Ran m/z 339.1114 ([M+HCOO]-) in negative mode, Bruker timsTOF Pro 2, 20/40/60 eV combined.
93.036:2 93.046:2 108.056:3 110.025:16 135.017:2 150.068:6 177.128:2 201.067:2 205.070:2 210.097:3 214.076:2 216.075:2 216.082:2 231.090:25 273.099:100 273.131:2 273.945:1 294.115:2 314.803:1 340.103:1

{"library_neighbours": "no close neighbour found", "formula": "C13H15FN4O3", "precursor_ion": "C14H16FN4O5-", "fragments": "273.099 C13H13N4O3-, 150.068 C7H8N3O-, 110.025 C5H4NO2-", "rdbe": "8", "smiles": "n1nc(N2CC(F)CC2CNC(=O)c2ccoc2)oc1C"}
